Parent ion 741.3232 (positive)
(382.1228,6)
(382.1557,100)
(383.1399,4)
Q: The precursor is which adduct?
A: [2M+Na]+
Q: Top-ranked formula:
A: C19H25N3O2S
Q: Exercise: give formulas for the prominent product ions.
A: 382.1557 C19H25N3NaO2S+
Q: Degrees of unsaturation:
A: 9
Q: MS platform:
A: Bruker timsTOF Pro 2
Q: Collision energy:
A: 40 eV
Q: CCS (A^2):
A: 268.2
